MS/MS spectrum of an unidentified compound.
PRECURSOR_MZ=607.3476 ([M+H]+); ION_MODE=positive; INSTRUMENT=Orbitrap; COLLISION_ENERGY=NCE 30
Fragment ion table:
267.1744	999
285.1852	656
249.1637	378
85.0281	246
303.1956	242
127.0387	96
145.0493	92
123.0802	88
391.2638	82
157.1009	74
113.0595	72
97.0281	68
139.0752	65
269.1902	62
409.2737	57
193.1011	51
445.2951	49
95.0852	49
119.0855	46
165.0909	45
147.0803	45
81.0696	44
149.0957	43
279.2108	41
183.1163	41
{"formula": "C33H50O10", "np_class": "Terpenoids / Steroids / Ergostane steroids", "smiles": "C=C(CCC1=C(C)C2C(CC3C4CC=C5CC(O)CC(O)C5(C)C4C(O)CC32C)O1)COC1OC(CO)C(O)C(O)C1O", "name": "(1beta,3beta,9xi,11alpha,14xi)-1,3,11-Trihydroxyfurosta-5,20(22),25-trien-27-yl beta-D-glucopyranoside", "reported_from": "Helleborus orientalis"}
